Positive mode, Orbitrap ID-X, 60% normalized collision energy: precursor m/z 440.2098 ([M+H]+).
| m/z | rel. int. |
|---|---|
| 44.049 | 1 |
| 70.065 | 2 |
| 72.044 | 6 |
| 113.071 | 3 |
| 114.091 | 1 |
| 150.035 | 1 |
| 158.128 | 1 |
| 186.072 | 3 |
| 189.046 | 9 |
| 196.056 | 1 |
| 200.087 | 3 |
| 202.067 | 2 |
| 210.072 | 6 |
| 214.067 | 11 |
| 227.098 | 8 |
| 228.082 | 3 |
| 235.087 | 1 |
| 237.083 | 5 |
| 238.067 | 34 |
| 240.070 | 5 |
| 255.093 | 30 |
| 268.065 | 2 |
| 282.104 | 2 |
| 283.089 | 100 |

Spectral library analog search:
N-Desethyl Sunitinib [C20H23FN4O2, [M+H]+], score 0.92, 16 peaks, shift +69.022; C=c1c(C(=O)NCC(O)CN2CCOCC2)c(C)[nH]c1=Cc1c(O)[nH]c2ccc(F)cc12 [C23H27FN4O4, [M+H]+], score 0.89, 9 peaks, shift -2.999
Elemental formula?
C23H26FN5O3
